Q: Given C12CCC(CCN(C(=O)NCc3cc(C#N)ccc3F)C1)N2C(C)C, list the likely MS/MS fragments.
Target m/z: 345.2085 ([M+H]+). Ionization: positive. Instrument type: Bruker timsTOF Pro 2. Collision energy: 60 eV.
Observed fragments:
* 79.055	26
* 81.071	42 C6H9+
* 82.066	38 C5H8N+
* 84.082	24 C5H10N+
* 97.041	89 C4H5N2O+
* 110.097	56 C7H12N+
* 134.041	70 C8H5FN+
* 153.103	100 C8H13N2O+
